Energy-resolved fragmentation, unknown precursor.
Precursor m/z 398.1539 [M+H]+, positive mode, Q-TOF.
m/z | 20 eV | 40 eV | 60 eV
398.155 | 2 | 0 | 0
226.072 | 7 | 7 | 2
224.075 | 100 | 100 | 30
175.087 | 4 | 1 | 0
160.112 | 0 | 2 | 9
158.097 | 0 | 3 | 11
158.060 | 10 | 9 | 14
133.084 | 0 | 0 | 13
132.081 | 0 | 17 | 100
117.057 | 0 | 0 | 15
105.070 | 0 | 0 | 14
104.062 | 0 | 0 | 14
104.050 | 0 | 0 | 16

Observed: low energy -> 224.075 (C11H14NO2S+) base peak; high energy -> 132.081 (C9H10N+) base peak.
Q: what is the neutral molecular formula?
C21H23N3O3S
Translate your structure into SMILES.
Cc1[nH]c2ccccc2c1C(=O)NC(C)c1ccc(N2CCCS2(=O)=O)cc1
